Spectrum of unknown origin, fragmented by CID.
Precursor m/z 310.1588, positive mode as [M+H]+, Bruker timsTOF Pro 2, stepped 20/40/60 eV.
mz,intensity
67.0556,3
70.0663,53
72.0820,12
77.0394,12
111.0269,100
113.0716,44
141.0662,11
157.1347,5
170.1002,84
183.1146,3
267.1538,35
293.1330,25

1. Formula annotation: C15H23N3O2S
2. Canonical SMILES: C(C)CN(CCc1cccs1)C(=O)C1CCCN1C(N)=O
